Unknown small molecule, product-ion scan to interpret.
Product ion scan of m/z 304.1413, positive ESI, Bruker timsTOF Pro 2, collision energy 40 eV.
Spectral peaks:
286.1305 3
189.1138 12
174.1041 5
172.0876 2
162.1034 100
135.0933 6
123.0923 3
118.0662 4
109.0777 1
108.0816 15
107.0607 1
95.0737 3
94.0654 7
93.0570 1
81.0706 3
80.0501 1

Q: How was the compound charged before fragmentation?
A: [M+H]+
Q: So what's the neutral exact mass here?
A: 303.1331
Q: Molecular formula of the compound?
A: C14H17N5O3
Q: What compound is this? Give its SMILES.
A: Cc1nc(CC2CCCN(c3cnc(C(=O)O)cn3)C2)no1
